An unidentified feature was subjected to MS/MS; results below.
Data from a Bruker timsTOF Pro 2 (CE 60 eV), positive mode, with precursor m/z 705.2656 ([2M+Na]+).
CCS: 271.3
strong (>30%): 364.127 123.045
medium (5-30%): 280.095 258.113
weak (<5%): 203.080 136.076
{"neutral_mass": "341.1376", "precursor_ion": "C36H38N6NaO8+", "fragments": "364.127 C18H19N3NaO4+; 280.095 C15H15NNaO3+; 258.113 C15H16NO3+; 123.045 C7H7O2+", "formula": "C18H19N3O4", "rdbe": "11", "groups": "amide, methoxy, benzene ring, furan", "smiles": "COc1ccccc1C(NC(=O)c1cc(C)oc1C)c1noc(C)n1"}
